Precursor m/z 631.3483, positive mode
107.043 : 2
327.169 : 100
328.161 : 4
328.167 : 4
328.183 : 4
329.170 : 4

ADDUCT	[2M+Na]+
FORMULA	C17H24N2O3
GROUPS	amide; phenol; tertiary amine; benzene ring; morpholine
NAME	N-(cyclopropylmethyl)-N-[(4-hydroxyphenyl)methyl]-4-methylmorpholine-2-carboxamide
SMILES	C(c1ccc(O)cc1)N(CC1CC1)C(=O)C1CN(C)CCO1
INSTRUMENT	Bruker timsTOF Pro 2
COLLISION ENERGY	60 eV
CCS	261.8
